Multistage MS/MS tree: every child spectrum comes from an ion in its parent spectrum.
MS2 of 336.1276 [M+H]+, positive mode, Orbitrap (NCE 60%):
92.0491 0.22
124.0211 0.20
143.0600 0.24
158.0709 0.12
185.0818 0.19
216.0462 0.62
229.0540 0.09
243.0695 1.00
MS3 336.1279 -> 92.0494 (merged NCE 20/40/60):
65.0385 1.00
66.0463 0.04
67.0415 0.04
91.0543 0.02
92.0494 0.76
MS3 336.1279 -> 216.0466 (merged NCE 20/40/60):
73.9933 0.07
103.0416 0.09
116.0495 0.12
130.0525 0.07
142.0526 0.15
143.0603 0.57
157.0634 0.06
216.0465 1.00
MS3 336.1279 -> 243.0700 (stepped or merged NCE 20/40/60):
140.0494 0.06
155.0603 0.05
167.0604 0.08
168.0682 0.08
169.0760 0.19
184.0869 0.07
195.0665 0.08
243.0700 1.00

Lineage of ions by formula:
C18H18N5S+ -(C12H12N4S)-> C6H6N+
C18H18N5S+ -(C8H10N)-> C10H8N4S+
C18H18N5S+ -(C6H7N)-> C12H11N4S+
formula: C18H17N5S
smiles: CCn1c(SCc2cccnc2)nnc1-c1c[nH]c2ccccc12
